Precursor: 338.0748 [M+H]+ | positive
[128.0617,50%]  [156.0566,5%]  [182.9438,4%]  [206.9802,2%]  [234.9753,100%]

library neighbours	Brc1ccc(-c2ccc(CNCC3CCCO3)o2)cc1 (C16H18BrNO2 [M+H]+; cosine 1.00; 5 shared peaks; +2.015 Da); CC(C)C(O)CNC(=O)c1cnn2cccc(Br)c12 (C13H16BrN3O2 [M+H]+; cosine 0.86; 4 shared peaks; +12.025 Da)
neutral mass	337.0677
formula	C16H20BrNO2
fragments	234.9753 C11H8BrO+; 156.0566 C11H8O+; 128.0617 C10H8+
smiles	CCOCCCNCc1ccc(-c2ccc(Br)cc2)o1
instrument	Orbitrap ID-X
collision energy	merged NCE 15/20/60
